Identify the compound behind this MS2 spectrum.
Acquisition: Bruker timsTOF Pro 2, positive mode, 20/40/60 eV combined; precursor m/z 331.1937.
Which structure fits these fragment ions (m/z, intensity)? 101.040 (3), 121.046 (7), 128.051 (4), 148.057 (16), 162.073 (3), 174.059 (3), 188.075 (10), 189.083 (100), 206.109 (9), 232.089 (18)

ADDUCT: [M+H]+
FORMULA: C18H23FN4O
SMILES: c1(C(NC(=O)NC2CCCCC2)c2cccc(F)c2)nccn1C
